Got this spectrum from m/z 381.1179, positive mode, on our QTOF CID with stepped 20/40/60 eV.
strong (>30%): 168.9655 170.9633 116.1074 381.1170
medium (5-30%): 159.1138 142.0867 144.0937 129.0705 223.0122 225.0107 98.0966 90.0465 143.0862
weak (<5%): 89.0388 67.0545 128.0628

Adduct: [M+H]+
Formula: C18H25BrN2O2
Fragments: 168.9655 C7H6Br+, 159.1138 C7H15N2O2+, 144.0937 C11H12+, 142.0867 C7H12NO2+, 116.1074 C6H14NO+
Rdbe: 7
Groups: alcohol, urea, benzene ring, piperidine, aryl bromide
Smiles: c1(C(NC(=O)N2CCC(CO)CC2)C2CCC2)ccc(Br)cc1
